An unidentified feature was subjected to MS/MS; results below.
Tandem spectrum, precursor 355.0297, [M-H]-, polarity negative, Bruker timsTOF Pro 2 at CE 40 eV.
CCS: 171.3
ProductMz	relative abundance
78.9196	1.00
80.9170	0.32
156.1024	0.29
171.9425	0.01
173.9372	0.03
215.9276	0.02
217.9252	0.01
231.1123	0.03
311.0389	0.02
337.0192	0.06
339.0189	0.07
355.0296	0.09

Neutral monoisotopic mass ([M-H]-): 355.0297 + 1.0073 = 356.0370 Da
The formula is C14H17BrN2O4 (-0.5 ppm, RDBE 7).
Taking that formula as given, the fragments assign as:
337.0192 C14H14BrN2O3-, loss of water (H2O)
231.1123 C13H15N2O2-, loss of CHBrO2
156.1024 C8H14NO2-, loss of C6H2BrNO2
78.9196 Br-, loss of C14H16N2O4; bromide
In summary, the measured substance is O=C(O)CCC1CCCN(C(=O)c2c[nH]c(=O)c(Br)c2)C1, of composition C14H17BrN2O4.
